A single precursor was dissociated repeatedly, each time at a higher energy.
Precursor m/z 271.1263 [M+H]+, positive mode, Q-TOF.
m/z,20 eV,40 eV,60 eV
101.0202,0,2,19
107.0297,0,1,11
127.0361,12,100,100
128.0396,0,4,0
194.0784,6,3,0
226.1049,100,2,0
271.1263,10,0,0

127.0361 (C7H5F2+) becomes the base peak at high energy, while 226.1049 (C12H14F2NO+) holds that role at low energy.
{"fragments": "226.1049 C12H14F2NO+; 127.0361 C7H5F2+", "formula": "C13H16F2N2O2", "smiles": "COC1CC(C(N)=O)N(Cc2ccc(F)c(F)c2)C1"}
